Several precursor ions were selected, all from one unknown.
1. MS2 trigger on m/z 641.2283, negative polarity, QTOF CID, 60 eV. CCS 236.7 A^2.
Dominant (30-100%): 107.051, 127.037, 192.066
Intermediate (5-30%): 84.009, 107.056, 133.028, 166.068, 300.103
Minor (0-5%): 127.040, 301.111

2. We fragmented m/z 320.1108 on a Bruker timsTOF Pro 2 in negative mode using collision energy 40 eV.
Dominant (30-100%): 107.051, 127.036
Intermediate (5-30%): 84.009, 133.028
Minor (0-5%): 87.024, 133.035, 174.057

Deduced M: 321.1178 from 641.2283 as [2M-H]-, 321.1181 from 320.1108 as [M-H]-.
formula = C17H17F2NO3
fragments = from the [2M-H]- precursor, 192.066 C10H10NO3-; 166.068 C9H9FNO-; 127.037 C7H5F2-; 107.051 C7H7O-; 84.009 C3H2NO2-
smiles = O=C(Cc1cccc(O)c1)NCC(O)Cc1ccc(F)cc1F
